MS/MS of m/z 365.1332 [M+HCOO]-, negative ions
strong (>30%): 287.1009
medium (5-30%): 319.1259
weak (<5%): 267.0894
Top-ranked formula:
C17H18F2N2O2
Name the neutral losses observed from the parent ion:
CH2O2 (formic acid from the adduct) to 319.1259
Translate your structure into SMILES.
COCC(NC(=O)c1[nH]ccc1C1CC1)c1ccc(F)c(F)c1
MS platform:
Bruker timsTOF Pro 2
CE:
20 eV
CCS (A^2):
189.4
